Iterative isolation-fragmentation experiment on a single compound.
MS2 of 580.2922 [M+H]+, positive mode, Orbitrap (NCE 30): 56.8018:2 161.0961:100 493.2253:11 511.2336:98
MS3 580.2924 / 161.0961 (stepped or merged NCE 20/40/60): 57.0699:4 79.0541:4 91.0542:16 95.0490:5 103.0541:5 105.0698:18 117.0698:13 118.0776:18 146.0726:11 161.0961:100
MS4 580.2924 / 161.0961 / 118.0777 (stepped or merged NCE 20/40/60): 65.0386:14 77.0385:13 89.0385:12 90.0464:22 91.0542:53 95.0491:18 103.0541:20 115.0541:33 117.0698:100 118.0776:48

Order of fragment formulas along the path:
C34H38N5O4+, minus C23H25N5O3 gives C11H13O+, minus C2H3O gives C9H10+
FORMULA: C34H37N5O4
CLASS: Benzene and substituted derivatives / Anilides
SMILES: c1(C)c(NC(=O)c2ccc(C(C)(C)C)cc2)cccc1-c1cn(C)c(=O)c(Nc2ccc(C(=O)N3CCOCC3)cc2)n1
